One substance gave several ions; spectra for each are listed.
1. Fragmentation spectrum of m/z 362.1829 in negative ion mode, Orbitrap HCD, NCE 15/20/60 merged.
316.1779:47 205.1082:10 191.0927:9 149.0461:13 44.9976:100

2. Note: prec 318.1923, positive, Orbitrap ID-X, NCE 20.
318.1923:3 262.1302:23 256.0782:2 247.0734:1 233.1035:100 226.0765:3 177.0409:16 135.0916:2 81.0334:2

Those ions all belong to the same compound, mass 317.1847 from 362.1829 as [M+HCOO]-, 317.1850 from 318.1923 as [M+H]+.
1. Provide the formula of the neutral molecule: C16H23N5O2
2. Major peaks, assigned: from the [M+HCOO]- precursor, 316.1779 C16H22N5O2-
3. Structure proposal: CC(C)(C)n1ncc2c(=O)n(CC(=O)NC3CCCC3)cnc21
